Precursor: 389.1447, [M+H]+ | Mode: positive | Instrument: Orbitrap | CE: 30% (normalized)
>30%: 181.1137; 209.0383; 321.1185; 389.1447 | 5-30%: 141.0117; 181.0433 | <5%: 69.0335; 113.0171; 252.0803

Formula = C19H21FN4O2S
Smiles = O=C(Nc1nc(CC(=O)N2CCN(c3ccc(F)cc3)CC2)cs1)C1CC1
